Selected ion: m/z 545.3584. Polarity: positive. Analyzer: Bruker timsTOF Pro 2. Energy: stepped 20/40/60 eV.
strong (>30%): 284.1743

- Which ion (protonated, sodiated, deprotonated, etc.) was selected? [2M+Na]+
- What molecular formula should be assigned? C15H23N3O
- Unsaturation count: 6
